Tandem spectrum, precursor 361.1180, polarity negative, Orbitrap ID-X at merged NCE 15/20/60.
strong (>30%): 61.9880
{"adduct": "[M+Cl]-", "formula": "C16H18N6O2", "precursor_ion": "C16H18ClN6O2-"}
